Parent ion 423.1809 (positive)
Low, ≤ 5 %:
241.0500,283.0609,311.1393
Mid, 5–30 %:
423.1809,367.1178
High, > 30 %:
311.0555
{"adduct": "[M+H]+", "neutral_mass": "422.1729", "formula": "C25H26O6", "class": "Flavones", "np_class": "Shikimates and Phenylpropanoids / Flavonoids", "name": "Mulberrin", "smiles": "c1(O)cc(O)c2c(=O)c(CC=C(C)C)c(-c3ccc(O)cc3O)oc2c1CC=C(C)C", "main_genus": "Morus", "instrument": "Orbitrap ID-X", "collision_energy": "30% (normalized)"}
